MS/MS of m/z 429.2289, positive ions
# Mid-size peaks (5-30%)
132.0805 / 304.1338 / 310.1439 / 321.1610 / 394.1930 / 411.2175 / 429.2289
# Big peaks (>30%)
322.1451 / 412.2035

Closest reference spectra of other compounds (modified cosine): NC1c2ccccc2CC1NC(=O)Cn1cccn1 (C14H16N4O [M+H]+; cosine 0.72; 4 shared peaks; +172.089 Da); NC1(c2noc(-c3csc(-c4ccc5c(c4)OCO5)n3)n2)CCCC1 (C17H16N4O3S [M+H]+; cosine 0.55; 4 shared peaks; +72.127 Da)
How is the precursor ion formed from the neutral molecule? [M+H]+
Formulas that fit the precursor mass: C26H28N4O2 (+0.9 ppm), C18H29F5N4O2 (+1.3 ppm), C16H34FN4O6P (+3.8 ppm), C20H39Cl2FN2S (+5.0 ppm); 56 CHNOPSFCl formulas within 5 ppm
Neutral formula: C26H28N4O2
Main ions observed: 412.2035 C26H26N3O2+, 411.2175 C26H27N4O+, 394.1930 C26H24N3O+, 321.1610 C20H21N2O2+, 132.0805 C9H10N+
Losses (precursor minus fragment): H3N (ammonia) to 412.2035; H2O (water) to 411.2175
How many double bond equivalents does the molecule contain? 15
Putative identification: CORIN
Top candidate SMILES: Nc1ccccc1NC(=O)c1ccc(CCCC(=O)Nc2ccc(C3CC3N)cc2)cc1
Which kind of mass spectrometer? Orbitrap ID-X
Which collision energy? 15% (normalized)
